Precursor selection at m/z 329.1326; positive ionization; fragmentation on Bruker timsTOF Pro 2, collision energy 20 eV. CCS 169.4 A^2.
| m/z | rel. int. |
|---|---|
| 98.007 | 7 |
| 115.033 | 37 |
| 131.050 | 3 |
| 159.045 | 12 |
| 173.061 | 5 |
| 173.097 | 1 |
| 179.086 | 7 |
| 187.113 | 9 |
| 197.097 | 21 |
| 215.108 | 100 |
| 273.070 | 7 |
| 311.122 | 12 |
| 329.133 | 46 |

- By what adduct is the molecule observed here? [M+H]+
- Anyone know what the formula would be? C18H20N2O2S
- Structure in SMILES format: CC1(C)CC2(CC2C(=O)NCc2nccs2)c2ccccc2O1
